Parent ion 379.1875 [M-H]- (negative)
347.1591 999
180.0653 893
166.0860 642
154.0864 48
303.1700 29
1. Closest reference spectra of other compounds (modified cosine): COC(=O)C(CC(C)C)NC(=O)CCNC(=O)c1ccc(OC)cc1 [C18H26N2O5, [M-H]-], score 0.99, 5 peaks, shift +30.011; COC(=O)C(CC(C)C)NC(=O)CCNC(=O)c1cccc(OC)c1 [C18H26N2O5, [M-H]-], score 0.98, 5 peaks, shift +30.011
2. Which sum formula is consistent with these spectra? C19H28N2O6
3. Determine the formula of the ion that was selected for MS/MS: C19H27N2O6-
4. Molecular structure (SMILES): COC(=O)C(CC(C)C)NC(=O)CCNC(=O)c1ccc(OC)c(OC)c1
5. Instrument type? Orbitrap ID-X
6. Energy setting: 15% (normalized)
